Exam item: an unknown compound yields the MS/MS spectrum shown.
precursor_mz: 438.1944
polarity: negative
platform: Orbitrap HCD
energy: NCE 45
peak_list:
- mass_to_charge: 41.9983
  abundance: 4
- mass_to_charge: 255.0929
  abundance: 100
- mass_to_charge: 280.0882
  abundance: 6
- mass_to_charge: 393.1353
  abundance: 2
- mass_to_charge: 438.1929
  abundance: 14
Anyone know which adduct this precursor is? [M-H]-. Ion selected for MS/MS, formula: C23H25FN5O3-. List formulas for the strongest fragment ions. 41.9983 CNO-. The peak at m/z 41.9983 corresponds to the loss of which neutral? C22H25FN4O2. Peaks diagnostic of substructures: 41.9983 = cyanate. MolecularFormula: C23H26FN5O3. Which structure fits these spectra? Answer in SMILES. Cc1[nH]c(C=C2C(=O)Nc3ccc(F)cc32)c(C)c1C(=O)NC1CCN(C(=O)N(C)C)C1. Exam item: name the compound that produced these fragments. Vorolanib.
